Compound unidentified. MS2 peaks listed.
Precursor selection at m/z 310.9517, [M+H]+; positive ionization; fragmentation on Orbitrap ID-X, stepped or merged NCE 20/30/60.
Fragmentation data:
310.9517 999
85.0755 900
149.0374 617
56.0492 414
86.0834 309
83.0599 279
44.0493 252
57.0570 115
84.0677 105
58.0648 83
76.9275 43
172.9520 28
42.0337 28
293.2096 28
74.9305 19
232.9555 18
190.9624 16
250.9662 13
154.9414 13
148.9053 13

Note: [M+H]+ assumed; M = 310.9517 - 1.0073 = 309.9444 Da.
The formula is C8H11BrN2O2S2 (-0.3 ppm, RDBE 4).
Explaining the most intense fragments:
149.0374 C4H9N2O2S+, loss of C4H3BrS
86.0834 C4H10N2+, loss of C4H2BrO2S2
85.0755 C4H9N2+, loss of C4H3BrO2S2
83.0599 C4H7N2+, loss of C4H5BrO2S2
57.0570 C3H7N+, loss of C5H5BrNO2S2
56.0492 C3H6N+, loss of C5H6BrNO2S2
44.0493 C2H6N+, loss of C6H6BrNO2S2
Observed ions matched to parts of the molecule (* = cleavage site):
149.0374 *S(=O)(=O)N1CCNCC1
86.0834 *N1CCNCC1
85.0755 *N1CCNCC1
83.0599 *N1CCNCC1
Note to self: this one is O=S(=O)(c1ccc(Br)s1)N1CCNCC1, C8H11BrN2O2S2.
